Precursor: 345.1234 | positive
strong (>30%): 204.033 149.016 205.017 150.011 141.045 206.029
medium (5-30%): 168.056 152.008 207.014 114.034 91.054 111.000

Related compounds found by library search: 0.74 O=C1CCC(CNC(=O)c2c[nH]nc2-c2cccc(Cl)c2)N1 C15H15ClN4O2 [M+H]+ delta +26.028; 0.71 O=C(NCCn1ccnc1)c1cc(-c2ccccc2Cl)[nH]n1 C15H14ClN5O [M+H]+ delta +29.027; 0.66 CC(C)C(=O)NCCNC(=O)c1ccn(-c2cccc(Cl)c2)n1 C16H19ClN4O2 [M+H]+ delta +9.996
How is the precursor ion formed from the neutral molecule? [M+H]+
Identify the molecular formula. C16H17ClN6O
Which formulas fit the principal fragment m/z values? 205.017 C10H6ClN2O+, 204.033 C10H7ClN3+, 168.056 C10H6N3+, 141.045 C9H5N2+, 111.000 C6H4Cl+
Which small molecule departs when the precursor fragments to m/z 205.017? C6H12N4
Enter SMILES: CCc1nncn1CCNC(=O)c1cc(-c2ccccc2Cl)[nH]n1
MS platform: Bruker timsTOF Pro 2
Collision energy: 60 eV
CCS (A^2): 183.4
